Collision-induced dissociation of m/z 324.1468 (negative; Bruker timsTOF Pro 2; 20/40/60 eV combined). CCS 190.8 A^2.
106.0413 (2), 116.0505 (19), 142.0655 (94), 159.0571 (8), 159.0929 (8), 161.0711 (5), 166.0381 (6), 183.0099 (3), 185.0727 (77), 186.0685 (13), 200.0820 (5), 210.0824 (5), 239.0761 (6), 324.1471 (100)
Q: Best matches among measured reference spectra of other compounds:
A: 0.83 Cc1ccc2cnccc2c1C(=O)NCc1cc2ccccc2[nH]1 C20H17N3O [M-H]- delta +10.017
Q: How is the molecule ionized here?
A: [M-H]-
Q: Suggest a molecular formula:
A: C17H19N5O2
Q: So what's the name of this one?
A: 1-{4-[1-(2-cyclobutylideneacetamido)ethyl]phenyl}-1H-1,2,3-triazole-4-carboxamide
Q: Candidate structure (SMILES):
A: n1(-c2ccc(C(C)NC(=O)C=C3CCC3)cc2)cc(C(N)=O)nn1
